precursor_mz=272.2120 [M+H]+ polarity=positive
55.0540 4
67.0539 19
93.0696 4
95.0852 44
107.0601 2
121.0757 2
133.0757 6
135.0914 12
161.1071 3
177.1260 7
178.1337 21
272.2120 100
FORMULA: C17H25N3
FRAGMENTS: 178.1337 C10H16N3+; 177.1260 C10H15N3+; 135.0914 C8H11N2+; 95.0852 C7H11+; 67.0539 C5H7+
SMILES: C1(N2CCN(c3ccc(N)cc3)CC2)CC2CCC1C2
INSTRUMENT: Orbitrap ID-X
COLLISION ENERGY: NCE 20/45/60 merged
